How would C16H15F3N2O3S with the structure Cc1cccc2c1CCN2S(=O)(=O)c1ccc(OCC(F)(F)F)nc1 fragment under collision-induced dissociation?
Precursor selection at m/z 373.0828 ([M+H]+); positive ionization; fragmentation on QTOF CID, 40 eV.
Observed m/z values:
<peaks>
242.0100[0.641] C7H7F3NO3S+
194.0416[0.022]
193.0349[0.027]
177.0399[1.000]
157.0338[0.046]
132.0813[0.355] C9H10N+
117.0579[0.064]
</peaks>
